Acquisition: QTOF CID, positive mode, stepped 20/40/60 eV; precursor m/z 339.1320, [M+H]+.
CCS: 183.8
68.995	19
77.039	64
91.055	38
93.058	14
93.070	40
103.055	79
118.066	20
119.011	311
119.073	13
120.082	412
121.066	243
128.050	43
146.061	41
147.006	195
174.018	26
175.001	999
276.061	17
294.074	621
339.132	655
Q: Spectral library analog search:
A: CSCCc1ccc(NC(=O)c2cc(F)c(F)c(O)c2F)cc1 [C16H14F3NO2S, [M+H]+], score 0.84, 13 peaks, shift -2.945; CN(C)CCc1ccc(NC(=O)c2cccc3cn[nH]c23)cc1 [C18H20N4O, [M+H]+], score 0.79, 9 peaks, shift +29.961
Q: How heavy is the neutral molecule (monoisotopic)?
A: 338.1242
Q: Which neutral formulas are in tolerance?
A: C17H17F3N2O2 (+1.5 ppm), C20H19FN2S (-1.7 ppm), C9H16F2N8O4 (-4.5 ppm), C23H15FN2 (+8.3 ppm), C15H25F2O2PS (-10.0 ppm); 71 CHNOPSFCl formulas within 10 ppm
Q: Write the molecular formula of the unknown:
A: C17H17F3N2O2
Q: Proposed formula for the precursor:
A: C17H18F3N2O2+
Q: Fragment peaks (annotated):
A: 294.074 C15H11F3NO2+; 175.001 C7H2F3O2+; 119.011 C5H2F3+
Q: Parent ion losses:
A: C2H7N (dimethylamine or ethylamine) to 294.074
Q: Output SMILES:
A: CN(C)CCc1ccc(NC(=O)c2cc(F)c(F)c(O)c2F)cc1
